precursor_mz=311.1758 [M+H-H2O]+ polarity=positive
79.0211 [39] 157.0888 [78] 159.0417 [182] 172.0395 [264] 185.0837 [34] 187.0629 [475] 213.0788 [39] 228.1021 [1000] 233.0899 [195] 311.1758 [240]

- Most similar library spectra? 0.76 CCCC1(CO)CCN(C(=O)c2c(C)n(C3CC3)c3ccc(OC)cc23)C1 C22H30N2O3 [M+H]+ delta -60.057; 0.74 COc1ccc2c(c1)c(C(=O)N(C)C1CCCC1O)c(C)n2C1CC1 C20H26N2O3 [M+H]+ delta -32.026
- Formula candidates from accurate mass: C19H24N2O3 (+1.2 ppm), C16H25FN2O4 (-2.3 ppm), C11H28N4O5S (+3.2 ppm), C16H31ClF2S (-3.7 ppm); 19 CHNOPSFCl formulas within 5 ppm
- Identify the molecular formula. C19H24N2O3
- Note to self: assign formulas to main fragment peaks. 228.1021 C14H14NO2+; 213.0788 C13H11NO2+; 187.0629 C11H9NO2+; 185.0837 C12H11NO+; 157.0888 C11H11N+
- Annotation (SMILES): COc1ccc2c(c1)c(C(=O)NCC(O)C1CC1)c(C)n2C1CC1
- Instrument: Orbitrap ID-X
- Collision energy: NCE 20/30/60 merged
